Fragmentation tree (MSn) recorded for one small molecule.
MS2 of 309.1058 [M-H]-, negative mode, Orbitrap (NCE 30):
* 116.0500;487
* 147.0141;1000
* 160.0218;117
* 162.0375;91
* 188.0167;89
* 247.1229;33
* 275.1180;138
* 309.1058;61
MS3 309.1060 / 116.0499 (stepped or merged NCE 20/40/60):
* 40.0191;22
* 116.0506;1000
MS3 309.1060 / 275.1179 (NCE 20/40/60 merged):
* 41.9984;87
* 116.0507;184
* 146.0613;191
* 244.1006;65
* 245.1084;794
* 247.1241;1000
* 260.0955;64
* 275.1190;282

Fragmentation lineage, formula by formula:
C18H17N2OS-, minus C10H11NOS gives C8H6N-
C18H17N2OS-, minus H2S gives C18H15N2O-
FORMULA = C18H18N2OS
SMILES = Cc1cc(C)cc(NC(=O)CSc2c[nH]c3ccccc23)c1
